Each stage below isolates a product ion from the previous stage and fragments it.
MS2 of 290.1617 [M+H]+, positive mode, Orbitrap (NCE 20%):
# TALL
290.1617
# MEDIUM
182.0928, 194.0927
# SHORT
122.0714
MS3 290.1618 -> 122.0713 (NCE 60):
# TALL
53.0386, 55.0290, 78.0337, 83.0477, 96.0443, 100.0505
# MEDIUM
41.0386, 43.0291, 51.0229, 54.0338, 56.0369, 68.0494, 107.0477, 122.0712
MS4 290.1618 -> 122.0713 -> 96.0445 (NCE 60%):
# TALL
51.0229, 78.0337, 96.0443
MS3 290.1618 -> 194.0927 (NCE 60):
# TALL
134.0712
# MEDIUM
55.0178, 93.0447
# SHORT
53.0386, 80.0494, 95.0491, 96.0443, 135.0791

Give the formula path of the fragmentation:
C14H20N5O2+ -(C8H12N2O2)-> C6H8N3+
C14H20N5O2+ -(C5H8N2)-> C9H12N3O2+
{"formula": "C14H19N5O2", "smiles": "COC(=O)C1CCc2nnc(Cn3nc(C)cc3C)n2C1"}
